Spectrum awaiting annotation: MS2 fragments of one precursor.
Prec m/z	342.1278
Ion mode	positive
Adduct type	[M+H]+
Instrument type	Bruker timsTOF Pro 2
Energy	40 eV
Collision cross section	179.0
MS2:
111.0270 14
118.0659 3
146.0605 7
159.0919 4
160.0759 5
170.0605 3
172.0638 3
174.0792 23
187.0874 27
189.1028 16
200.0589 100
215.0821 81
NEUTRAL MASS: 341.1198
FRAGMENTS: 215.0821 C12H11N2O2+, 200.0589 C11H8N2O2+, 187.0874 C11H11N2O+
FORMULA: C18H19N3O2S
GROUPS: amide, methoxy, benzene ring, thiophene, pyrazole
SMILES: COc1ccccc1-c1nn(C)cc1C(=O)NCCc1cccs1
